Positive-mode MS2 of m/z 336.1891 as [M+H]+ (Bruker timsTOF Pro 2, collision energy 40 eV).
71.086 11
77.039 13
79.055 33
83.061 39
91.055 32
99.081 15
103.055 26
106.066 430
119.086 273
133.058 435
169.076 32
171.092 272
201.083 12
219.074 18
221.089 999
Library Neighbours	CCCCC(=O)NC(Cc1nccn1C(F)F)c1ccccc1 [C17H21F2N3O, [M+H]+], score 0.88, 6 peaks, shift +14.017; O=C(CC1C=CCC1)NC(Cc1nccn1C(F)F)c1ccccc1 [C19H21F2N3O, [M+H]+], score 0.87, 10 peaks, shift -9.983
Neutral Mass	335.1809
Formula	C18H23F2N3O
Precursor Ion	C18H24F2N3O+
Smiles	CC(C)(C)CC(=O)NC(Cc1nccn1C(F)F)c1ccccc1
